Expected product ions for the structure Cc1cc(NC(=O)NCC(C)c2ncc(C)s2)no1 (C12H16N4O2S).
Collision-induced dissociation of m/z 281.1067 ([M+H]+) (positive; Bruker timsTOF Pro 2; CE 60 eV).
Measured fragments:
mz: [69.009, 69.045, 69.993, 73.011, 83.025, 100.022, 112.022, 113.030, 125.035, 126.038, 128.053, 140.053]
y: [16, 13, 44, 67, 12, 21, 48, 60, 51, 100, 70, 64]
assignment: ["C2HN2O+", "C3H5N2+", null, null, "C3H3N2O+", "C4H6NS+", "C5H6NS+", "C5H7NS+", "C5H5N2O2+", "C6H8NS+", "C6H10NS+", "C7H10NS+"]
CCS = 163.8
